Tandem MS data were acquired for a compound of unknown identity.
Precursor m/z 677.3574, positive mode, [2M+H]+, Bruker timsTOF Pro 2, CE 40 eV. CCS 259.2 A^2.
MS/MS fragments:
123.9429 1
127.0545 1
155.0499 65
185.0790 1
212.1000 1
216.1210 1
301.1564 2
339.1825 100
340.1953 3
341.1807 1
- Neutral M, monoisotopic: 338.1743
- Precursor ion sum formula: C38H45N8O4+
- Fragment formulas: 339.1825 C19H23N4O2+, 155.0499 C11H7O+
- Interpret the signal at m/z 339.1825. C19H23N4O2+
- Which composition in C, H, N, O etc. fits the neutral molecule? C19H22N4O2
- Ring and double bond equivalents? 11
- Detected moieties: amide, tertiary amine, benzene ring
- Write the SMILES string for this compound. CN(C)Cc1nc(C(C)(C)NC(=O)c2cccc3ccccc23)no1
